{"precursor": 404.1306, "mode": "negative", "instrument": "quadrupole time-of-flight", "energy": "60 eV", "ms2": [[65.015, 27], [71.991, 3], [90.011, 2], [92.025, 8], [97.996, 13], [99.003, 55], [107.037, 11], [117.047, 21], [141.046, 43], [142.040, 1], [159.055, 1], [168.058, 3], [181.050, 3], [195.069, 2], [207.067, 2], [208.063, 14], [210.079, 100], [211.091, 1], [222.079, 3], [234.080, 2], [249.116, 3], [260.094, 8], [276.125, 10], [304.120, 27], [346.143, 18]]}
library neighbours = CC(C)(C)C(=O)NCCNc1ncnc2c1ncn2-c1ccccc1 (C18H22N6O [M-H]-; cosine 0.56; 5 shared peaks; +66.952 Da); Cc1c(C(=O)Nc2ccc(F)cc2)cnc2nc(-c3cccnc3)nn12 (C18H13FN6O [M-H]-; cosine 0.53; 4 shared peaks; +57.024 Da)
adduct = [M-H]-
candidate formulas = C20H19N7OS (+1.7 ppm), C11H23Cl2F2N9O (+2.0 ppm), C19H23N3O5S (+5.0 ppm), C21H20N5O2P (+6.0 ppm); 137 CHNOPSFCl formulas within 10 ppm
formula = C20H19N7OS
precursor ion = C20H18N7OS-
smiles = O=C(Nc1nccs1)C1CCN(c2ncnc3c2cnn3-c2ccccc2)CC1
